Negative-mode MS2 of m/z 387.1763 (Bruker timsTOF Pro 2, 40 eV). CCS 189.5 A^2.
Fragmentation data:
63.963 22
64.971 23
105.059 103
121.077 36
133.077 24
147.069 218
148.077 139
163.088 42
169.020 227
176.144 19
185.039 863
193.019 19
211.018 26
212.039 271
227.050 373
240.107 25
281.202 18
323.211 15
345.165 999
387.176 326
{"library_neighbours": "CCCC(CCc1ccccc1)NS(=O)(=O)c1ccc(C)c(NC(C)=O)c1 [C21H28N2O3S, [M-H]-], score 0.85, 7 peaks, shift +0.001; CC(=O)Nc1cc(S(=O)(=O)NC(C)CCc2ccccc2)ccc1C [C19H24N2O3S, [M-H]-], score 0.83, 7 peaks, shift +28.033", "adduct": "[M-H]-", "neutral_mass": "388.1821", "candidate_formulas": "C17H34ClFO4S (-3.8 ppm), C21H28N2O3S (+3.9 ppm), C13H24N8O6 (+4.4 ppm), C20H27F3O4 (-6.6 ppm), C21H31ClF2S (+8.4 ppm); 92 CHNOPSFCl formulas within 10 ppm", "formula": "C21H28N2O3S", "fragments": "345.165 C19H25N2O2S-, 212.039 C9H10NO3S-, 185.039 C7H9N2O2S-, 169.020 C7H7NO2S-, 148.077 C9H10NO-, 147.069 C9H9NO-, 105.059 C7H7N-", "smiles": "CC(=O)Nc1cc(S(=O)(=O)NCC(Cc2ccccc2)C(C)C)ccc1C", "name": "N-{5-[(2-benzyl-3-methylbutyl)sulfamoyl]-2-methylphenyl}acetamide"}
